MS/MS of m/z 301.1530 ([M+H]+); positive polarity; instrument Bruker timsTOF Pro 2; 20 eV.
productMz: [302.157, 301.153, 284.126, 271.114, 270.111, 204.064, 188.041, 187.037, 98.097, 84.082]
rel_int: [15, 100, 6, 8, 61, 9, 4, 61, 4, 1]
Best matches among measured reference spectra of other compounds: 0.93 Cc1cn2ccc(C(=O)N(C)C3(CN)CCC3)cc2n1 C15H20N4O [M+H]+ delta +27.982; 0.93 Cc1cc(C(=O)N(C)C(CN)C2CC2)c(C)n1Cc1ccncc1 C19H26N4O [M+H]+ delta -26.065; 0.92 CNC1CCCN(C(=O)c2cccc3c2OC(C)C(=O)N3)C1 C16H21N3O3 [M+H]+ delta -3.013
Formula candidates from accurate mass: C10H25FN4OS2 (+1.1 ppm), C15H19F3N2O (+2.6 ppm), C10H20N8OS (-7.8 ppm); 30 CHNOPSFCl formulas within 10 ppm
Determine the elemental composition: C15H19F3N2O
What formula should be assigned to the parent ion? C15H20F3N2O+
Which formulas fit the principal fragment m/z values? 270.111 C14H15F3NO+, 204.064 C9H9F3NO+, 187.037 C9H6F3O+
What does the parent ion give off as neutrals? CH5N (methylamine) to 270.111
Top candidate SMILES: FC(F)(F)c1cc(C(=O)N(C)C2(CN)CCC2)ccc1C
Name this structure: N-[1-(aminomethyl)cyclobutyl]-N,4-dimethyl-3-(trifluoromethyl)benzamide
